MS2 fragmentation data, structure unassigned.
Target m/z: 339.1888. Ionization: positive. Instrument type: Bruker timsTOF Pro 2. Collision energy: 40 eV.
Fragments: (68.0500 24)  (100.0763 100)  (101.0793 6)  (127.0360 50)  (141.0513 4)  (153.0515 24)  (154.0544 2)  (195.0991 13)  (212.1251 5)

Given [M+H]+, one obtains M = 339.1888 - 1.0073 = 338.1815 Da.
Mass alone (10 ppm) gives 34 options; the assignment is C18H24F2N2O2, error +2.8 ppm, RDBE 7.
With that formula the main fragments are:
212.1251 C12H16F2N+, loss of C6H9NO2
195.0991 C12H13F2+, loss of C6H12N2O2
153.0515 C9H7F2+, loss of C9H18N2O2
141.0513 C8H7F2+, loss of C10H18N2O2
127.0360 C7H5F2+, loss of C11H20N2O2
100.0763 C5H10NO+, loss of C13H15F2NO
68.0500 C4H6N+, loss of C14H19F2NO2
Fragments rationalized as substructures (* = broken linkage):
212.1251 *NCC1(c2c(F)cccc2F)CCCC1
195.0991 *CC1(c2c(F)cccc2F)CCCC1
100.0763 *C1CC(OC)CN1
68.0500 *C1CNC(*)C1
The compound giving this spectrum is (2R,4S)-N-{[1-(2,6-difluorophenyl)cyclopentyl]methyl}-4-methoxypyrrolidine-2-carboxamide, C18H24F2N2O2, SMILES COC1CNC(C(=O)NCC2(c3c(F)cccc3F)CCCC2)C1.
